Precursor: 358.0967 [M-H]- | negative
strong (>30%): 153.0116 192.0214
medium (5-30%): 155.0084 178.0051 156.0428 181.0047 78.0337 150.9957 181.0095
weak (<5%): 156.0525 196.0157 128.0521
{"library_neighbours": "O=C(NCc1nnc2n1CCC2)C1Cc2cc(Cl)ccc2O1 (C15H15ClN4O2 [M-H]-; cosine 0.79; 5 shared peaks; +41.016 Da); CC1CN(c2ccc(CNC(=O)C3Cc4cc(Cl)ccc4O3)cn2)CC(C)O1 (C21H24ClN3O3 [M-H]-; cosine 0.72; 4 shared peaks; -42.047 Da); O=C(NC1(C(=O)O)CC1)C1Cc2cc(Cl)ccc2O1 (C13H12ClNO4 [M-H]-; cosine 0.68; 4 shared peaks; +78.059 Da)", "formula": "C18H18ClN3O3", "groups": "amide; benzene ring; pyridine; aryl chloride", "smiles": "CN(Cc1ccncc1)C(=O)CNC(=O)C1Cc2cc(Cl)ccc2O1", "instrument": "Bruker timsTOF Pro 2", "collision_energy": "40 eV", "ccs": "185.1"}
